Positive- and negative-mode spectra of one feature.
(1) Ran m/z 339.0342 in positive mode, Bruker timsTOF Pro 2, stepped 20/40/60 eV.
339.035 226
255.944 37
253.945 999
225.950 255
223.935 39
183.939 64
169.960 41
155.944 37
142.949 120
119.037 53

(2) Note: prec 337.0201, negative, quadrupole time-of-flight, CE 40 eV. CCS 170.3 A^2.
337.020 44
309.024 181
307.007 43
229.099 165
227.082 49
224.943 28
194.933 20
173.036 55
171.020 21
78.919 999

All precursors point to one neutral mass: 338.0269 from 339.0342 as [M+H]+; 338.0274 from 337.0201 as [M-H]-.
Q: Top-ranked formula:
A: C14H15BrN2O3
Q: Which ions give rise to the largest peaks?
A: from the [M-H]- precursor, 309.024 C13H14BrN2O2-; 229.099 C13H13N2O2-; 227.082 C13H11N2O2-; 173.036 C9H5N2O2-; 78.919 Br-
Q: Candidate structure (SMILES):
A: C=C(C)CN(C)C(=O)c1cc2c(cc1Br)NC(=O)CO2
